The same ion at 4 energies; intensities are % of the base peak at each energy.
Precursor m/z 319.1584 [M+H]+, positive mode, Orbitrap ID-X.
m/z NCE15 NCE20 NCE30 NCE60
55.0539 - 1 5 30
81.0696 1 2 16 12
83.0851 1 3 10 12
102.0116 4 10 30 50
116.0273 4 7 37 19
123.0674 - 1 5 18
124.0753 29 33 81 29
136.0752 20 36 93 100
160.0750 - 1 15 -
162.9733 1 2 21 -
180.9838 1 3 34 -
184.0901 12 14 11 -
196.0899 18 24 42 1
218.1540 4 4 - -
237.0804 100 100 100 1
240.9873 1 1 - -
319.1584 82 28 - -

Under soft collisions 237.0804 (C10H13N4OS+) leads; under hard collisions 136.0752 (C8H10NO+) leads.
{"fragments": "237.0804 C10H13N4OS+; 196.0899 C9H14N3S+; 184.0901 C8H14N3S+; 136.0752 C8H10NO+; 124.0753 C7H10NO+; 116.0273 C3H6N3S+; 102.0116 C2H4N3S+; 83.0851 C6H11+", "formula": "C16H22N4OS", "smiles": "COc1cccc(NCc2n[nH]c(=S)n2C2CCCCC2)c1"}
